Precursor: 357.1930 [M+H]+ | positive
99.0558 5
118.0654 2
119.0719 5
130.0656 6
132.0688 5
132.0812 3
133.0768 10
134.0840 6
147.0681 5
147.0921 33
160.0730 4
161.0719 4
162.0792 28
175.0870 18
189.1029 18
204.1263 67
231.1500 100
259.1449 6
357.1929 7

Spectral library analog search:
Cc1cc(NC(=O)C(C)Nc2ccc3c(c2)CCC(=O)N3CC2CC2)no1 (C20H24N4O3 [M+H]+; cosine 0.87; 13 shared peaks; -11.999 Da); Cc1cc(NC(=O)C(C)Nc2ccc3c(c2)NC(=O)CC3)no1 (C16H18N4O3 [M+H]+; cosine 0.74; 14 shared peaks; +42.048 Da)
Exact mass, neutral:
356.1848
Based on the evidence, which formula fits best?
C19H24N4O3
Which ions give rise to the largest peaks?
231.1500 C14H19N2O+, 204.1263 C12H16N2O+, 189.1029 C11H13N2O+, 175.0870 C10H11N2O+, 162.0792 C9H10N2O+, 147.0921 C9H11N2+, 133.0768 C8H9N2+, 130.0656 C9H8N+
Compound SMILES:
CCCN1C(=O)CCc2cc(NC(C)C(=O)Nc3cc(C)on3)ccc21
MS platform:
Bruker timsTOF Pro 2
CE:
20/40/60 eV combined
Collision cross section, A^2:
194.6
